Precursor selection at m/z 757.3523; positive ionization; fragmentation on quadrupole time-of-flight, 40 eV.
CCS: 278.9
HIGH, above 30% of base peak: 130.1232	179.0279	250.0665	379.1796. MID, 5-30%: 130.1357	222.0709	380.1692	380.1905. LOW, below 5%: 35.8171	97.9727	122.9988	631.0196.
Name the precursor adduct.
[2M+H]+
Key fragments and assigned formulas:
379.1796 C18H27N4O3S+; 179.0279 C8H7N2OS+; 130.1232 C7H16NO+
Suggest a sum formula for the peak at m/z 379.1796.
C18H27N4O3S+
Composition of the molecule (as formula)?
C18H26N4O3S
Note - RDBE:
8
Tentative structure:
CCOC1CCN(C(=O)C(C)NC(=O)c2cc3c(C)nn(C)c3s2)CC1
